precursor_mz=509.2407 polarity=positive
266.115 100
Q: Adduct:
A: [2M+Na]+
Q: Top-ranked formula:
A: C15H17NO2
Q: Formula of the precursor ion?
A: C30H34N2NaO4+
Q: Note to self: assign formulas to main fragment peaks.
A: 266.115 C15H17NNaO2+
Q: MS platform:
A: Bruker timsTOF Pro 2
Q: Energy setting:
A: stepped 20/40/60 eV
Q: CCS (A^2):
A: 230.8
